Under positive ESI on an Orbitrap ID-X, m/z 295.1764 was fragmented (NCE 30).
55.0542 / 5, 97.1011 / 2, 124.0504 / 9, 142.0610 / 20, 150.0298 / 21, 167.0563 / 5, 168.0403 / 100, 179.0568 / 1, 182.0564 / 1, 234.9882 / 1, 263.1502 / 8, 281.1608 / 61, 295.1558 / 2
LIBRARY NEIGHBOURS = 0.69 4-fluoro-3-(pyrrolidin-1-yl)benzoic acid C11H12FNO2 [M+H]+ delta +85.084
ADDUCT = [M+H]+
CANDIDATE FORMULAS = C14H22N4O3 (-0.2 ppm), C12H24F2N4S (+0.5 ppm), C9H23ClN8O (+2.7 ppm), C8H23N8O2P (+3.3 ppm); 7 CHNOPSFCl formulas within 5 ppm
FORMULA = C14H22N4O3
FRAGMENTS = 281.1608 C13H21N4O3+; 263.1502 C13H19N4O2+; 168.0403 C6H6N3O3+; 167.0563 C6H7N4O2+; 150.0298 C6H4N3O2+; 142.0610 C5H8N3O2+; 124.0504 C5H6N3O+; 55.0542 C4H7+
NEUTRAL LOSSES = CH4O (methanol) to 263.1502
SMILES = COC(=O)c1cc(NC(=O)NCC2(C(C)C)CC2)n(C)n1
